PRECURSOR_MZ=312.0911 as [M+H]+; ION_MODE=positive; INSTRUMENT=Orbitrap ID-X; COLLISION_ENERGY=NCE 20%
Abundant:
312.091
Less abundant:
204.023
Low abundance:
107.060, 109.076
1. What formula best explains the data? C15H13N5OS
2. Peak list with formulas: 204.023 C9H6N3OS+
3. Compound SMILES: Cc1ncnc(C(=O)Nc2nc(-c3ccccn3)cs2)c1C
